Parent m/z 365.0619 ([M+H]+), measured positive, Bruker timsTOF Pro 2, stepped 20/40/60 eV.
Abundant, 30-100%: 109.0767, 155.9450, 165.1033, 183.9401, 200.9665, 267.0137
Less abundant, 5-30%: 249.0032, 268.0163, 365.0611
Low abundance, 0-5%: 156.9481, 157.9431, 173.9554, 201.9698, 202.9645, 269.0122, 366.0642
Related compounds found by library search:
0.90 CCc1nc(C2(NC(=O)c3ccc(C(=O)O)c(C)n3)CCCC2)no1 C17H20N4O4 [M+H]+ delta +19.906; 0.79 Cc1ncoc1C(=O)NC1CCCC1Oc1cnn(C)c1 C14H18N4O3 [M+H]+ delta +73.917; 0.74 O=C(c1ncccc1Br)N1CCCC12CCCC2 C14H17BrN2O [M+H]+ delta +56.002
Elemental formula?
C15H17BrN4O2
Deduce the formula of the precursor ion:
C15H18BrN4O2+
Major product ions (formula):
267.0137 C11H12BrN2O+, 249.0032 C11H10BrN2+, 200.9665 C6H6BrN2O+, 183.9401 C6H3BrNO+, 165.1033 C9H13N2O+, 155.9450 C5H3BrN+, 109.0767 C6H9N2+
How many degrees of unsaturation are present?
9
Enter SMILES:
CCc1nc(C2(NC(=O)c3ccc(Br)cn3)CCCC2)no1
What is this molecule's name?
5-bromo-N-[1-(5-ethyl-1,2,4-oxadiazol-3-yl)cyclopentyl]pyridine-2-carboxamide
